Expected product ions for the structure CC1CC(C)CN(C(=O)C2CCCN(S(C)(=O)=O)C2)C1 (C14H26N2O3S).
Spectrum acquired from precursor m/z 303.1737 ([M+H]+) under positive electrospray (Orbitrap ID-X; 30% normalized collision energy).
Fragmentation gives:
**>30%** 114.1278 [C7H16N+], 162.0585 [C6H12NO2S+]
**5-30%** 303.1739 [C14H27N2O3S+], 123.0241, 124.0275, 208.0640
**<5%** 84.0808 [C5H10N+], 190.0534 [C7H12NO3S+]
